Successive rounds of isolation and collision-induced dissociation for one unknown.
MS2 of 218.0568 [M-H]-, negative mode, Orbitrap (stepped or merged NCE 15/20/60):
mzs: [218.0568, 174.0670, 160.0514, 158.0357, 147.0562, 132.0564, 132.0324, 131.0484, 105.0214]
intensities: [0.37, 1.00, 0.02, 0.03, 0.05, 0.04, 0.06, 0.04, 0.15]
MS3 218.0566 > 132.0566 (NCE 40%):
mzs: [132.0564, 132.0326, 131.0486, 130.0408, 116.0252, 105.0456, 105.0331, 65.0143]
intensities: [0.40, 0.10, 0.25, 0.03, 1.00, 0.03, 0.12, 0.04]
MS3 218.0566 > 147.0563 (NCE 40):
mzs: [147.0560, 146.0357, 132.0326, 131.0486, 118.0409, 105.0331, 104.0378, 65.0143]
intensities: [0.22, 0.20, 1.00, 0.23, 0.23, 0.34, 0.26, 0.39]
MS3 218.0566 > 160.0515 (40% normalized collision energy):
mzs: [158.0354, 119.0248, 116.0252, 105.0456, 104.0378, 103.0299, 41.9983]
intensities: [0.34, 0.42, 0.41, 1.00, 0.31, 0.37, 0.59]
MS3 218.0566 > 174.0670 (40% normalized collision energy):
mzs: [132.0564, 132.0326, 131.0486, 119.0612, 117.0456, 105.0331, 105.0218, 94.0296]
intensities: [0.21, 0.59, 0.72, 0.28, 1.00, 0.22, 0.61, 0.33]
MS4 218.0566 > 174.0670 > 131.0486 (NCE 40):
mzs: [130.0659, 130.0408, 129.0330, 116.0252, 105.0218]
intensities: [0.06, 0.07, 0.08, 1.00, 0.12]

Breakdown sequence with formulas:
C10H8N3O3- -(C3H2O3)-> C7H6N3-
C10H8N3O3- -(C2H2O2)-> C8H6N3O-
C10H8N3O3- -(CO2)-> C9H8N3O- -(C2H3O)-> C7H5N3-
FORMULA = C10H9N3O3
SMILES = Cn1cc(-n2cc(C(=O)O)ccc2=O)cn1
